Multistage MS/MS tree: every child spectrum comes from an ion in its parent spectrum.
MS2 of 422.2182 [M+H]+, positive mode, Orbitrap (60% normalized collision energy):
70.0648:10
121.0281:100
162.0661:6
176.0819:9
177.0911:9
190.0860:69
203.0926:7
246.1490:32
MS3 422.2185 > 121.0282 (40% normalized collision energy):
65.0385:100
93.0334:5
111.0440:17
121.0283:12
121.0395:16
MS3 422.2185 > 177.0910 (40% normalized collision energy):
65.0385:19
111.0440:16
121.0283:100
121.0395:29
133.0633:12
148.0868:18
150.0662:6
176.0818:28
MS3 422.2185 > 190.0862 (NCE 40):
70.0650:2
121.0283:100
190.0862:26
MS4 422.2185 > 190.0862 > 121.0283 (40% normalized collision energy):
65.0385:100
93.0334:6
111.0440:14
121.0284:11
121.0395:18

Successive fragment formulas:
C23H28N5O3+ -(C16H23N5O)-> C7H5O2+
C23H28N5O3+ -(C12H15N5O)-> C11H13O2+
C23H28N5O3+ -(C12H16N4O)-> C11H12NO2+ -(C4H7N)-> C7H5O2+
{"formula": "C23H27N5O3", "smiles": "CCCCOc1ccc(C(=O)N2CCN(c3nc4ccncc4n(C)c3=O)CC2)cc1", "name": "2-[4-(4-BUTOXYBENZOYL)PIPERAZIN-1-YL]-4-METHYL-3H,4H-PYRIDO[3,4-B]PYRAZIN-3-ONE"}
